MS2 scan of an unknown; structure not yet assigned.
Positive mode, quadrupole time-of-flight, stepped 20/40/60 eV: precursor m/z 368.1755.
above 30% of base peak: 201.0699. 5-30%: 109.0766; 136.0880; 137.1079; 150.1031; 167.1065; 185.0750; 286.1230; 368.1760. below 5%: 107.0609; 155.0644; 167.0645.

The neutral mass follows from [M+H]+ as 368.1755 - 1.0073 = 367.1682 Da.
Candidate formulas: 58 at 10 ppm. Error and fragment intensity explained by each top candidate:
C16H25N5O3S +1.1 ppm, 100%
C13H26FN5O4S -2.0 ppm, 100%
C14H27FN3O5P +2.7 ppm, 100%
C14H30N3O4PS -3.4 ppm, 100%
Candidate C16H25N5O3S preferred (+1.1 ppm, RDBE 7); candidates such as C13H26FN5O4S achieve the same coverage only with more heteroatom kinds.
Formulas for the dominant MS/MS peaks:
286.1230 C12H20N3O3S+, loss of C4H6N2
150.1031 C8H12N3+, loss of C8H14N2O3S
137.1079 C8H13N2+, loss of C8H13N3O3S
136.0880 C7H10N3+, loss of C9H16N2O3S
109.0766 C6H9N2+, loss of C10H17N3O3S
Fragment-to-structure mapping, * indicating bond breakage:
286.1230 *C1OCCC1NS(=O)(=O)c1c(CC)nn(C)c1CC
137.1079 *c1c(CC)nn(C)c1CC
Identified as 3,5-diethyl-1-methyl-N-[(2R,3S)-2-(1-methyl-1H-pyrazol-4-yl)oxolan-3-yl]-1H-pyrazole-4-sulfonamide (C16H25N5O3S); SMILES: C1COC(c2cnn(C)c2)C1NS(=O)(=O)c1c(CC)nn(C)c1CC
